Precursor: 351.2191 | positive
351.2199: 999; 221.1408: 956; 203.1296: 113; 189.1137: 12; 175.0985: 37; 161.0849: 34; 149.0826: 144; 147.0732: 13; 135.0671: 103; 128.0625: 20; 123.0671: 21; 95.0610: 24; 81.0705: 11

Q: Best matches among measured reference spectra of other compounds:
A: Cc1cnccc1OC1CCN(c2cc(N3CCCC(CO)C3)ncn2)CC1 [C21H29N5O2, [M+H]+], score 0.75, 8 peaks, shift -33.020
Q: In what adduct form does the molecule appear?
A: [M+H]+
Q: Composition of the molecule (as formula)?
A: C21H26N4O
Q: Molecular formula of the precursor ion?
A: C21H27N4O+
Q: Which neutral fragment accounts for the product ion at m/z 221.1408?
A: C10H10
Q: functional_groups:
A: alcohol; benzene ring; piperidine; pyrimidine
Q: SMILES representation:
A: C1CCN(c2cc(N3CC=C(c4ccccc4)CC3)ncn2)CC1CO
Q: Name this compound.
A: {1-[6-(4-phenyl-1,2,3,6-tetrahydropyridin-1-yl)pyrimidin-4-yl]piperidin-3-yl}methanol
Q: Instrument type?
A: Bruker timsTOF Pro 2
Q: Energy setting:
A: 20/40/60 eV combined
Q: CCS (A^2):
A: 195.0
